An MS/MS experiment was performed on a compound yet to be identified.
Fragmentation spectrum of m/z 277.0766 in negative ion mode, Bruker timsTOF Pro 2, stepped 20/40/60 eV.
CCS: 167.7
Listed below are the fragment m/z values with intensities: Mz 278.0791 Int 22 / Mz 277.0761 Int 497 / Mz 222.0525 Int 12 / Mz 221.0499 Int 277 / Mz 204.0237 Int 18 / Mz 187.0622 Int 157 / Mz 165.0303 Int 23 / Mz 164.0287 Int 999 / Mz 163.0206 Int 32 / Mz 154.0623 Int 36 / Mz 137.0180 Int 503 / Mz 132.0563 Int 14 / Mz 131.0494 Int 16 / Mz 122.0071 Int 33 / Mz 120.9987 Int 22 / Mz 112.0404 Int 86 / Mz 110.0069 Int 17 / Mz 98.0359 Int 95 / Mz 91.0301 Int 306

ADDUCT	[M-H]-
NEUTRAL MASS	278.0837
PRECURSOR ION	C12H13N4O2S-
FRAGMENTS	221.0499 C9H9N4OS-; 164.0287 C7H6N3S-; 91.0301 C5H3N2-
FORMULA	C12H14N4O2S
RDBE	8
GROUPS	amide; thiazole
SMILES	CCC(=O)NCC(=O)Nc1nc(-c2ccc[nH]2)cs1
